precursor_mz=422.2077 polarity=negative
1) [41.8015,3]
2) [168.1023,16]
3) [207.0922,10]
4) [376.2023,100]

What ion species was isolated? [M+HCOO]-. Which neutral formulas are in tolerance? C23H27N3O2 (-2.2 ppm), C10H26F3N9O3 (-4.2 ppm), C21H26F3N3 (+4.3 ppm), C17H33Cl2N5 (-4.8 ppm); 22 CHNOPSFCl formulas within 5 ppm. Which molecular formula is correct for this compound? C23H27N3O2. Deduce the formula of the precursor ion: C24H28N3O4-. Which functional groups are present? amide; alcohol; benzene ring; imidazole. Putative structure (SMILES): O=C(NC1CCCCCC1CO)C(c1ccccc1)n1cnc2ccccc21. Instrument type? Orbitrap ID-X. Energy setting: NCE 15.
